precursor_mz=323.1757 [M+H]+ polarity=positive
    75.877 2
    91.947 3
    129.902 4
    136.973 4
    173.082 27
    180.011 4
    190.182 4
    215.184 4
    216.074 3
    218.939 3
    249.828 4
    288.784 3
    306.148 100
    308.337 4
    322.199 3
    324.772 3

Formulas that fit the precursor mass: C20H22N2O2 (+0.9 ppm), C15H25F3N2S (-2.0 ppm), C12H27ClN6S (-6.9 ppm), C13H27FN4S2 (+7.2 ppm), C12H23FN4O5 (+9.9 ppm); 29 CHNOPSFCl formulas within 10 ppm
Predicted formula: C20H22N2O2
State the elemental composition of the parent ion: C20H23N2O2+
Elucidated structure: c1(CN)cc(C)cc(NC(=O)C2CC23CCOc2ccccc23)c1
Instrument: Bruker timsTOF Pro 2
Collision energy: 20 eV
Collision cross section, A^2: 234.1
